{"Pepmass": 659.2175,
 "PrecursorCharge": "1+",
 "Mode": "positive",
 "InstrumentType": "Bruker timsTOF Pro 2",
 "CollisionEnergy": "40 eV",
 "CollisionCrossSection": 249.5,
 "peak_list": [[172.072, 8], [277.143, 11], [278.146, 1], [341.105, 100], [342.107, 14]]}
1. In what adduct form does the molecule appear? [2M+Na]+
2. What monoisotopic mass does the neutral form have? 318.1150
3. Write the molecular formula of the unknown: C15H18N4O2S
